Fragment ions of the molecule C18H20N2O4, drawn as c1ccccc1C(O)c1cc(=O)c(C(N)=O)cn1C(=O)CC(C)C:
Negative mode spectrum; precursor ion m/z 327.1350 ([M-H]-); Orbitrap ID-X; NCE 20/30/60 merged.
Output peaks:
**High (>30%)** 327.1327 [C18H19N2O4-], 225.0662 [C13H9N2O2-], 119.0249 [C6H3N2O-], 243.0763 [C13H11N2O3-], 94.0296, 137.0355 [C6H5N2O2-]
**Mid (5-30%)** 221.0924 [C11H13N2O3-], 101.0607
